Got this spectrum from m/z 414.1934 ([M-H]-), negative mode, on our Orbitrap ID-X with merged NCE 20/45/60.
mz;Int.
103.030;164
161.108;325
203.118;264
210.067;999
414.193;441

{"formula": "C24H25N5O2", "smiles": "CC(=O)N1CC(C)(C)c2ccc(NC(=O)c3cccnc3NCc3ccncc3)cc21"}
